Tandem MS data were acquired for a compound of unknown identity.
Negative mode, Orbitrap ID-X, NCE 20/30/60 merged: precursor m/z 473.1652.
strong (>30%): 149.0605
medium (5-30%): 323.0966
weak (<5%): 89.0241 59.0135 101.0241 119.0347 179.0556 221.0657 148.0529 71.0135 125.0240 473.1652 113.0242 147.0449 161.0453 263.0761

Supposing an [M-H]- ion, M works out to 473.1652 + 1.0073 = 474.1725 Da.
Within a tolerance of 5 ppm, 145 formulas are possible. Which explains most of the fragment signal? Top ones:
C18H22N10O6 +0.2 ppm, 100%
C22H31FO8S +0.2 ppm, 100%
C20H25F3N4O6 -0.3 ppm, 100%
C21H30O12 -2.6 ppm, 100%
Candidate C21H30O12 preferred (-2.6 ppm, RDBE 7); candidates such as C18H22N10O6 achieve the same coverage only with more heteroatom kinds.
Diagnostic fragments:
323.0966 C12H19O10-, loss of C9H10O2
179.0556 C6H11O6-, loss of C15H18O6
149.0605 C9H9O2-, loss of C12H20O10
119.0347 C4H7O4-, loss of C17H22O8
101.0241 C4H5O3-, loss of C17H24O9
89.0241 C3H5O3-, loss of C18H24O9
59.0135 C2H3O2-, loss of C19H26O10; acetate or sugar cross-ring ion
Annotated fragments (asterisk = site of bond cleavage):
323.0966 *C1OC(COC2OC(CO)C(O)C(O)C2O)C(O)C(O)C1O
179.0556 *OC1OC(CO)C(O)C(O)C1O
149.0605 *Oc1ccc(CC=C)cc1O
119.0347 *OC(CO)C(O)C(*)O
Hence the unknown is C=CCc1ccc(OC2OC(COC3OC(CO)C(O)C(O)C3O)C(O)C(O)C2O)c(O)c1, corresponding to C21H30O12.
Classification: Carbohydrates and carbohydrate conjugates
